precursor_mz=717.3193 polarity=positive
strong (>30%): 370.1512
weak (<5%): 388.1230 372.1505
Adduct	[2M+Na]+
Neutral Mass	347.1634
Formula	C21H21N3O2
Precursor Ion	C42H42N6NaO4+
Instrument	Bruker timsTOF Pro 2
Collision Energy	40 eV
Ccs	257.7
